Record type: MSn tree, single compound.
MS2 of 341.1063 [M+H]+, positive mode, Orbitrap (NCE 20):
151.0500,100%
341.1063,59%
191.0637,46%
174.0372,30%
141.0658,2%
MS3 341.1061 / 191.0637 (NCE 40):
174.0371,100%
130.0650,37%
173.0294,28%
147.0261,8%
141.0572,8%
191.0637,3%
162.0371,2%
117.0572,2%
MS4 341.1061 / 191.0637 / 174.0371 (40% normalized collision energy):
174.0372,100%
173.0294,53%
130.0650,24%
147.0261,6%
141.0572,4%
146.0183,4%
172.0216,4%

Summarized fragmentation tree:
C17H17N4O2S+, minus C7H6N2O2 gives C10H11N2S+, minus H3N gives C10H8NS+
Formula: C17H16N4O2S
Smiles: Cc1cc(=O)n(CC(=O)NCc2cccnc2-c2cccs2)cn1
